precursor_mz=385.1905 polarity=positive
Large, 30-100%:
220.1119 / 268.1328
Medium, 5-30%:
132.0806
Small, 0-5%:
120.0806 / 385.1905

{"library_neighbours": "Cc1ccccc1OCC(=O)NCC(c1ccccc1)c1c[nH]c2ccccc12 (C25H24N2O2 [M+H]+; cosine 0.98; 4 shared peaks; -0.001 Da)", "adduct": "[M+H]+", "neutral_mass": "384.1838", "formula": "C25H24N2O2", "fragments": "268.1328 C17H18NO2+, 220.1119 C16H14N+, 132.0806 C9H10N+, 120.0806 C8H10N+", "smiles": "c1(C(CNC(=O)COc2cccc(C)c2)c2ccccc2)c[nH]c2ccccc12", "instrument": "Orbitrap ID-X", "collision_energy": "NCE 15"}
